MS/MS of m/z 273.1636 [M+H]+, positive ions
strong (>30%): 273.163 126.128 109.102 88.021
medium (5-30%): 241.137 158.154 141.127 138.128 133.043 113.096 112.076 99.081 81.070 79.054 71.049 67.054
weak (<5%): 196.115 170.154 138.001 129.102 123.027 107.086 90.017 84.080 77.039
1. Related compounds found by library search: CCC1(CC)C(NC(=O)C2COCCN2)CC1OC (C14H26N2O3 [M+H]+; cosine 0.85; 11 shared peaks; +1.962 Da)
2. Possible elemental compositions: C13H24N2O2S (+1.7 ppm), C14H25O3P (+8.1 ppm), C15H22F2O2 (-9.0 ppm); 12 CHNOPSFCl formulas within 10 ppm
3. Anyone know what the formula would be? C13H24N2O2S
4. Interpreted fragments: 126.128 C8H16N+; 109.102 C8H13+; 88.021 C3H6NS+
5. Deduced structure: CCC1(CC)C(NC(=O)C2CSCN2)CC1OC
6. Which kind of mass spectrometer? Bruker timsTOF Pro 2
7. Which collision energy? stepped 20/40/60 eV
8. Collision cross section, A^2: 162.8
